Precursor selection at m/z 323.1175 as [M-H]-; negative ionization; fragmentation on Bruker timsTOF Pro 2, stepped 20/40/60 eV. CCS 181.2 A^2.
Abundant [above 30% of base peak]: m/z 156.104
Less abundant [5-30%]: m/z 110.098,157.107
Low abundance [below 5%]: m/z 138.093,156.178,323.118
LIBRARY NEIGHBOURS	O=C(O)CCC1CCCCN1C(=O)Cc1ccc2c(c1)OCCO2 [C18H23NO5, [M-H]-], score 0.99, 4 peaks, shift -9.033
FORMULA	C16H21ClN2O3
SMILES	O=C(O)CCC1CCCCN1C(=O)NCc1cccc(Cl)c1
